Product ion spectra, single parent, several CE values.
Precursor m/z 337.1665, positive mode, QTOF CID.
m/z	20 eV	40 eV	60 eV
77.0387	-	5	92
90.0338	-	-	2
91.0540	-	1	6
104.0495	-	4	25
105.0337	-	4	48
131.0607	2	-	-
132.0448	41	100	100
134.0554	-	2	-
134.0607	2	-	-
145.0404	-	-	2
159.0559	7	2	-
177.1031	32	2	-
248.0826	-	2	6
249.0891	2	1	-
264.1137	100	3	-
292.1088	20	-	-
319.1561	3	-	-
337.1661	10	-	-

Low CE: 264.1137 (C16H14N3O+) most intense. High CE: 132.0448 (C8H6NO+) most intense.
1. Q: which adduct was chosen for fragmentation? [M+H]+
2. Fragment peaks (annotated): 292.1088 C17H14N3O2+, 264.1137 C16H14N3O+, 177.1031 C10H13N2O+, 132.0448 C8H6NO+, 105.0337 C7H5O+, 104.0495 C7H6N+, 77.0387 C6H5+
3. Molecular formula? C19H20N4O2
4. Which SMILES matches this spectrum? Cc1cccc(-c2noc(CNc3ccccc3C(=O)N(C)C)n2)c1
